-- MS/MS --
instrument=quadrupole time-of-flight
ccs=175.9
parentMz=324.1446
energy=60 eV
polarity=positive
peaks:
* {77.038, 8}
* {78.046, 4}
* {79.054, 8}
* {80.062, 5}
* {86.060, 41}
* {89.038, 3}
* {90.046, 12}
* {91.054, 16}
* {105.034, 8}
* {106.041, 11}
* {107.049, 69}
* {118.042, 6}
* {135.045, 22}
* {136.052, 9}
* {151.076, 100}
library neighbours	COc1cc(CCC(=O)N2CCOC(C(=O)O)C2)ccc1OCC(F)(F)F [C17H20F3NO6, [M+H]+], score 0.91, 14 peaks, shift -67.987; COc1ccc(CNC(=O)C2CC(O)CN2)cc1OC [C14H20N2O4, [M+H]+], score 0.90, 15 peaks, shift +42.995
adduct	[M+H]+
neutral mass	323.1369
candidate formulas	C16H21NO6 (+1.3 ppm), C12H20F3N5S (-5.7 ppm), C14H18FN5O3 (-6.3 ppm), C11H19F2N5O4 (-9.9 ppm); 35 CHNOPSFCl formulas within 10 ppm
formula	C16H21NO6
fragments	151.076 C9H11O2+, 136.052 C8H8O2+, 135.045 C8H7O2+, 107.049 C7H7O+, 106.041 C7H6O+, 91.054 C7H7+, 90.046 C7H6+, 86.060 C4H8NO+
diagnostic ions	107.049 = hydroxybenzyl, 91.054 = benzyl/tropylium, 77.038 = phenyl
smiles	COc1ccc(CCC(=O)N2CCOCC2C(=O)O)cc1OC
